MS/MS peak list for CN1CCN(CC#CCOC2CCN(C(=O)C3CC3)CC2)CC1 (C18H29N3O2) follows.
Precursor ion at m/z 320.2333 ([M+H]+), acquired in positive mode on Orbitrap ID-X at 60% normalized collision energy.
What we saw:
# large (> 30 %)
113.107 84.080 70.065 69.033 58.065
# medium (5–30 %)
152.107 98.083 56.049
